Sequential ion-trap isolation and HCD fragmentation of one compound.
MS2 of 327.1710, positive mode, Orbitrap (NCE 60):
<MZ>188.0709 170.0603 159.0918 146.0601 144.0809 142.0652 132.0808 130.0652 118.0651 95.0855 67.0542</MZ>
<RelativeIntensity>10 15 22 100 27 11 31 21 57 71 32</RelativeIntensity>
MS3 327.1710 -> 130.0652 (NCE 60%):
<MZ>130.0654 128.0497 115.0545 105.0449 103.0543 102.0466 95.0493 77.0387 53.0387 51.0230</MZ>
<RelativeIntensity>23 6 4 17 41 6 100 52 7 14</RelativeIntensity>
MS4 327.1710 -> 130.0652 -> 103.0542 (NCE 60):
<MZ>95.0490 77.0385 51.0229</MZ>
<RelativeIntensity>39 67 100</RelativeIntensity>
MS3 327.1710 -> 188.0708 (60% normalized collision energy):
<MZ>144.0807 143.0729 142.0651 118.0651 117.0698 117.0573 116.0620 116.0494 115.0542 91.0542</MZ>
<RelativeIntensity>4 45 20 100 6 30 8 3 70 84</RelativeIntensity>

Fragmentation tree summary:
C19H23N2O3+ -(C10H15NO3)-> C9H8N+ -(CHN)-> C8H7+
C19H23N2O3+ -(C8H13NO)-> C11H10NO2+
{"adduct": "[M+H]+", "formula": "C19H22N2O3", "smiles": "c1ccc2[nH]cc(CC(NC(=O)CC3=CCCCC3)C(=O)O)c2c1"}
